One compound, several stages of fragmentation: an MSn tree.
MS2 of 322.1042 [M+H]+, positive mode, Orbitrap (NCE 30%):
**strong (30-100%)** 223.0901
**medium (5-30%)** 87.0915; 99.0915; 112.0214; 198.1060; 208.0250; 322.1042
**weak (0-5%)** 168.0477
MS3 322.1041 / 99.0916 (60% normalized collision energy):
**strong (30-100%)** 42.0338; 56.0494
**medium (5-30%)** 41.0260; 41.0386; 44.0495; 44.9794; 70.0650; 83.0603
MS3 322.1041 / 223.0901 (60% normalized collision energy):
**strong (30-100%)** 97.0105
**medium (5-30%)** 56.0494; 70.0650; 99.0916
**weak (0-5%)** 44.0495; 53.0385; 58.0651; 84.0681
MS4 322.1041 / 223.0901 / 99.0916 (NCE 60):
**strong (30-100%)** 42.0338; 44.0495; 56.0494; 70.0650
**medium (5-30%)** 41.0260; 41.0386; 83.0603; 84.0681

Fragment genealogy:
C15H20N3OS2+, minus C10H9NOS2 gives C5H11N2+
C15H20N3OS2+, minus C4H5NS gives C11H15N2OS+, minus C6H4OS gives C5H11N2+
formula: C15H19N3OS2
smiles: Cc1csc(CN2CCN(C(=O)Cc3cccs3)CC2)n1
